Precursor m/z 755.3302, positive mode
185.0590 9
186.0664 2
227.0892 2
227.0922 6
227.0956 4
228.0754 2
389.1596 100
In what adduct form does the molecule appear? [2M+Na]+. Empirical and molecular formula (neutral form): C20H22N4O3. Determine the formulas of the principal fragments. 389.1596 C20H22N4NaO3+, 227.0922 C12H11N4O+. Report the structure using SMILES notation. CCC(NC(=O)c1cc(C)nc2c1c(C)nn2C)(C(=O)O)c1ccccc1. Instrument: Bruker timsTOF Pro 2. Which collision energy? stepped 20/40/60 eV. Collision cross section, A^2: 264.4.
